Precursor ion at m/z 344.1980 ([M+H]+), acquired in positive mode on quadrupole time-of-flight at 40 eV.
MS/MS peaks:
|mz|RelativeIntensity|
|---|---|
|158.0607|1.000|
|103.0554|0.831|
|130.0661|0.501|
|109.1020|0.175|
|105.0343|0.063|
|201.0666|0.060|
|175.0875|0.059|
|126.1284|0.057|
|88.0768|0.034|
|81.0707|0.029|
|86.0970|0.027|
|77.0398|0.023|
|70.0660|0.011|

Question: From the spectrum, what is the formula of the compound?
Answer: C19H25N3O3
Question: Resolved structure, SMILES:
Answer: CC1(C)CC(NC(=O)NCc2coc(-c3ccccc3)n2)C(C)(C)O1
